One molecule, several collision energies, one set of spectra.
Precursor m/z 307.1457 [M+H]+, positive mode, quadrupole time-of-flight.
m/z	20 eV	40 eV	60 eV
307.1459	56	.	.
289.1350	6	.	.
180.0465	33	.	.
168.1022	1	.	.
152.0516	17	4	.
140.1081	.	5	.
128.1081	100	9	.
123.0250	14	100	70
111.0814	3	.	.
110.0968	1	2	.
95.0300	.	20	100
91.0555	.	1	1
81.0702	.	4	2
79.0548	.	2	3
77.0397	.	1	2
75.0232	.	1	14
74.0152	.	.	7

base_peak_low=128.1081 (C7H14NO+); base_peak_high=95.0300 (C6H4F+)
Question: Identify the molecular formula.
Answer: C16H19FN2O3
Question: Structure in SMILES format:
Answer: O=C(NCC(=O)N1CC2(CCOCC2)C1)c1cccc(F)c1
